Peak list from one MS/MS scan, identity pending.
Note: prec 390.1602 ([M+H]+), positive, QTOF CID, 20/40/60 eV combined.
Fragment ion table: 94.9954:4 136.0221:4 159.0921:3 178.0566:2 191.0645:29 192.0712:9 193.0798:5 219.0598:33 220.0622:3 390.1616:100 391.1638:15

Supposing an [M+H]+ ion, M works out to 390.1602 - 1.0073 = 389.1529 Da.
Taking C18H23N5O3S from the 104 candidates at 10 ppm (+2.0 ppm error, RDBE 10).
Assign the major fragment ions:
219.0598 C11H11N2OS+, loss of C7H13N3O2
193.0798 C10H13N2S+, loss of C8H11N3O3
191.0645 C10H11N2S+, loss of C8H13N3O3
The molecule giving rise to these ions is CCc1nc(C)c2c(C)c(C(=O)N3CCN(CC(=O)NC)C(=O)C3)sc2n1 (C18H23N5O3S).
